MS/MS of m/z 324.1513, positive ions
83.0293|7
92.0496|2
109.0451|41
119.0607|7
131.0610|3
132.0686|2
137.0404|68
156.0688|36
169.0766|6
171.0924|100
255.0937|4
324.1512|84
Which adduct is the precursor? [M+H]+. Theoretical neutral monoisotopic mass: 323.1434. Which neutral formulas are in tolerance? C19H18FN3O (+2.0 ppm), C9H19F2N9S (-3.7 ppm), C13H23ClFN3O3 (+8.7 ppm); 35 CHNOPSFCl formulas within 10 ppm. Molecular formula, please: C19H18FN3O. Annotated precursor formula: C19H19FN3O+. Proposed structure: Cc1ccc(C(=O)N2CCCC2c2nc3ccccc3[nH]2)cc1F. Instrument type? Bruker timsTOF Pro 2. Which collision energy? stepped 20/40/60 eV. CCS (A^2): 180.4.
